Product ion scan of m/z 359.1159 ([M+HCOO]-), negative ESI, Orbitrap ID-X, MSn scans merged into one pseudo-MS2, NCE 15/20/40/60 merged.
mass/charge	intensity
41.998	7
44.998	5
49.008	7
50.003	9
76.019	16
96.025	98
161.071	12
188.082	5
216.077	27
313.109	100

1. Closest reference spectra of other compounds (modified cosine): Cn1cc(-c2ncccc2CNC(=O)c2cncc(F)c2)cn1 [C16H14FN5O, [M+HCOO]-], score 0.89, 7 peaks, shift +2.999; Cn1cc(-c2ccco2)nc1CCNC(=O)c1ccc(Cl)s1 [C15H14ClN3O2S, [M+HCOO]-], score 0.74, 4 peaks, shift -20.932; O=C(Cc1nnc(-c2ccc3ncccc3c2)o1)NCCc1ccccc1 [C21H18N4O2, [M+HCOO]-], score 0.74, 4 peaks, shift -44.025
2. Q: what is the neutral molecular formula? C16H15FN4O2
3. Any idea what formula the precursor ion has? C17H16FN4O4-
4. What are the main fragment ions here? 216.077 C11H10N3O2-; 96.025 C5H3FN-; 76.019 C5H2N-
5. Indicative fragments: 41.998 = cyanate
6. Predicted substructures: amide, lactam, pyridine, aryl fluoride
7. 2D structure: O=C(NCc1cncc(N2CCCC2=O)c1)c1cncc(F)c1
8. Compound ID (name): 5-fluoro-N-{[5-(2-oxopyrrolidin-1-yl)pyridin-3-yl]methyl}pyridine-3-carboxamide
